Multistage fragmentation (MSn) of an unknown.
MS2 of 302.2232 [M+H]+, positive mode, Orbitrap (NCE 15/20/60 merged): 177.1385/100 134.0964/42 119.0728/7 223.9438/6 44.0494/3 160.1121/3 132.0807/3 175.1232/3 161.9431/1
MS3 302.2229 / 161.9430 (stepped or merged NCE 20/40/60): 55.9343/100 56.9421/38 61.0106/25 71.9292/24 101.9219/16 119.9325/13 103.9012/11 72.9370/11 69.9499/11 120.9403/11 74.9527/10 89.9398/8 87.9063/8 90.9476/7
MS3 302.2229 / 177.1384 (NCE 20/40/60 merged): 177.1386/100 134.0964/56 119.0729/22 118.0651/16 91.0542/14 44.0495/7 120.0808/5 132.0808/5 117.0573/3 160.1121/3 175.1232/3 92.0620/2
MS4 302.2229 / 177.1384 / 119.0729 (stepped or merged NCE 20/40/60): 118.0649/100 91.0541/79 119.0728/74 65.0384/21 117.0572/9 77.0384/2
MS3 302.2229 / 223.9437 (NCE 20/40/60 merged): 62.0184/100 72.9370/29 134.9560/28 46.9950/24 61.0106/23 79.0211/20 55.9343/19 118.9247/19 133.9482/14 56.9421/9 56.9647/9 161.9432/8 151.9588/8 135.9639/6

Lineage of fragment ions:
C18H28N3O+, minus C7H11NO gives C11H17N2+, minus C3H8N gives C8H9N+
FORMULA: C18H27N3O
SMILES: Cc1cccc(N2CCN(C(=O)NC3CCCCC3)CC2)c1
